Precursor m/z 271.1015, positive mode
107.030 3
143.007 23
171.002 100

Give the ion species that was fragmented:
[M+H]+
What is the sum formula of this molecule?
C13H16ClFN2O
Putative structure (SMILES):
Cc1cc(C(=O)N(C)C2CCNC2)c(Cl)cc1F
Instrument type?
Bruker timsTOF Pro 2
Which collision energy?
40 eV
Collision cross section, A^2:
161.9
